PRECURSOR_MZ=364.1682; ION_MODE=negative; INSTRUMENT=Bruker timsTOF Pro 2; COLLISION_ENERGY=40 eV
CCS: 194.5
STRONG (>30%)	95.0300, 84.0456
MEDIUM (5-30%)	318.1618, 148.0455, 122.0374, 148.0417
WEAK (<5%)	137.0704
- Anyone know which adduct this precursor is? [M+HCOO]-
- What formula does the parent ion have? C18H23FN3O4-
- Formula: C17H22FN3O2
- Give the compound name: 1-(1-cyclopropanecarbonylpiperidin-4-yl)-3-[(3-fluorophenyl)methyl]urea
- Candidate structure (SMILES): O=C(NCc1cccc(F)c1)NC1CCN(C(=O)C2CC2)CC1
